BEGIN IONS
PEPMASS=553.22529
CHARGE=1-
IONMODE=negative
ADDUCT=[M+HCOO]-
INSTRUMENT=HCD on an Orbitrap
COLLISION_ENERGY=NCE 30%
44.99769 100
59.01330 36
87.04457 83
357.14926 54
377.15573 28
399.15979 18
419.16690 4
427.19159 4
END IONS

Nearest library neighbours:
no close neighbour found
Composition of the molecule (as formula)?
C27H34F2O7
Identify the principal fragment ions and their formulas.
87.04457 C4H7O2-; 59.01330 C2H3O2-; 44.99769 CHO2-
Characteristic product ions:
59.01330 = acetate or sugar cross-ring ion
What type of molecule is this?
Steroids and steroid derivatives / Pregnane steroids
SMILES:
CCCC(=O)OC1(C(=O)COC(C)=O)CCC2C3CC(F)C4=CC(=O)C=CC4(C)C3(F)C(O)CC21C
Known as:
difluprednate
